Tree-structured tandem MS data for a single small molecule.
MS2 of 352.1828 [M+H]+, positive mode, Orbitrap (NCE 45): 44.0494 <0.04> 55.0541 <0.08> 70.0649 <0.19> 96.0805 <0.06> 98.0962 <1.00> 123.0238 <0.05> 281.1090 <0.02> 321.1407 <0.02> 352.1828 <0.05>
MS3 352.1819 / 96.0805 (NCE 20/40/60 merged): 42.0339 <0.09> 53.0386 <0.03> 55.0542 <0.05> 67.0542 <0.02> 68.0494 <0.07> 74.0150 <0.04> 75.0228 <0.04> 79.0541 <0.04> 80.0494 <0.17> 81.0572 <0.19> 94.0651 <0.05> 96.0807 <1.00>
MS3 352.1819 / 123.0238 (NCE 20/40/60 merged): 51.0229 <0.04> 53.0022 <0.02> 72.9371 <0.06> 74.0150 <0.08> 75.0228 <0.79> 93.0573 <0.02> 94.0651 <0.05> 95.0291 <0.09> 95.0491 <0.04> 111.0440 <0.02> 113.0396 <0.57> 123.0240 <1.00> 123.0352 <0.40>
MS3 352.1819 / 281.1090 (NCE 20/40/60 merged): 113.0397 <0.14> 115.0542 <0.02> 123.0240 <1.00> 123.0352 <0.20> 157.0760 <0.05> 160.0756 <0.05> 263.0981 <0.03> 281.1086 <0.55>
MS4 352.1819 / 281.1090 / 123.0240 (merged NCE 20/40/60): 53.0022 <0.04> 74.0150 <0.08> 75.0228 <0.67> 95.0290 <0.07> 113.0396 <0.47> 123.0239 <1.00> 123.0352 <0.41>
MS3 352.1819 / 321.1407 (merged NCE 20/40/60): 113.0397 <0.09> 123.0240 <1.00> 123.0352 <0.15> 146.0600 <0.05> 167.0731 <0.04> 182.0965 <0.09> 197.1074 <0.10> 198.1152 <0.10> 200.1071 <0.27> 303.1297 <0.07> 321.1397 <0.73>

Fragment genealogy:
C21H23FN3O+, minus C15H13FN2O gives C6H10N+
C21H23FN3O+, minus C14H19N3 gives C7H4FO+
C21H23FN3O+, minus C4H9N gives C17H14FN2O+, minus C10H10N2 gives C7H4FO+
C21H23FN3O+, minus CH5N gives C20H18FN2O+
Formula: C21H22FN3O
Smiles: CN1CCC(c2c[nH]c3ccc(NC(=O)c4ccc(F)cc4)cc23)CC1
